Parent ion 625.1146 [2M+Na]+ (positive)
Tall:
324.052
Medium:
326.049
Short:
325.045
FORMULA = C12H15NO6S
FRAGMENTS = 324.052 C12H15NNaO6S+
INSTRUMENT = Bruker timsTOF Pro 2
COLLISION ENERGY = 20 eV
CCS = 246.0
